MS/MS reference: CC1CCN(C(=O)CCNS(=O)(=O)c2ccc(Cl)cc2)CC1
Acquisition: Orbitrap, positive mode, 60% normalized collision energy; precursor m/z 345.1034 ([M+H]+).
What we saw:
low abundance (<5%): 98.0964 [C6H12N+]; 130.9717 [C5H4ClS+]; 203.9882 [C7H7ClNO2S+]
less abundant (5-30%): 55.0542 [C4H7+]; 83.0854 [C6H11+]; 126.0912 [C7H12NO+]; 129.0101; 139.0057; 154.1226 [C9H16NO+]; 158.9666 [C6H4ClOS+]
abundant (>30%): 100.1120 [C6H14N+]; 174.9616 [C6H4ClO2S+]
